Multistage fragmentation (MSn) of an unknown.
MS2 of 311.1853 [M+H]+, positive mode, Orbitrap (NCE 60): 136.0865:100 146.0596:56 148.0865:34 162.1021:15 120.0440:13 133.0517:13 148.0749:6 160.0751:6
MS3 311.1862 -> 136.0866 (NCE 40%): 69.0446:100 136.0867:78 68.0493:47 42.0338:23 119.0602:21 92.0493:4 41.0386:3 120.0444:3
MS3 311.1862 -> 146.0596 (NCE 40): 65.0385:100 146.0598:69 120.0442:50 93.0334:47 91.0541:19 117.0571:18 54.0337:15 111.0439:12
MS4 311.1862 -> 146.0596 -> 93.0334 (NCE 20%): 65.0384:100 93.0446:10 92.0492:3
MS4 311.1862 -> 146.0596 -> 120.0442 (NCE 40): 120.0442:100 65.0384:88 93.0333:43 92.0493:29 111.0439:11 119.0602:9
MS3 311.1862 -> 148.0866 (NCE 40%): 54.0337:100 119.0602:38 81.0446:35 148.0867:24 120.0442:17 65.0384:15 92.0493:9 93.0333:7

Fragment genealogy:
C18H23N4O+ -(C11H13NO)-> C7H10N3+
C18H23N4O+ -(C9H15N3)-> C9H8NO+ -(C3H3N)-> C6H5O+
C18H23N4O+ -(C9H15N3)-> C9H8NO+ -(C2H2)-> C7H6NO+
C18H23N4O+ -(C10H13NO)-> C8H10N3+
- Which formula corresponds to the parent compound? C18H22N4O
- Output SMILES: COc1ccccc1N1CCN(c2ccnc(C3CC3)n2)CC1
